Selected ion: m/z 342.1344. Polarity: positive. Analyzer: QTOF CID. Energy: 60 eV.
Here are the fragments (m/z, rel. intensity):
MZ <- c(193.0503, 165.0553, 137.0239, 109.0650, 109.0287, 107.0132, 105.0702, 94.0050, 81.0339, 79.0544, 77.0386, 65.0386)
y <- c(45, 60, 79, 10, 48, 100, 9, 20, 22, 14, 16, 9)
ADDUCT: [M+H]+
NEUTRAL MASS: 341.1263
PRECURSOR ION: C19H20NO5+
FRAGMENTS: 165.0553 C9H9O3+; 137.0239 C7H5O3+; 107.0132 C6H3O2+
DIAGNOSTIC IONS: 77.0386 = phenyl
FORMULA: C19H19NO5
RDBE: 11
GROUPS: amide; methoxy; benzene ring
SMILES: COc1cc(C(=O)NCC2Cc3ccccc3O2)cc2c1OCCO2
NAME: N-[(2,3-dihydro-1-benzofuran-2-yl)methyl]-8-methoxy-2,3-dihydro-1,4-benzodioxine-6-carboxamide
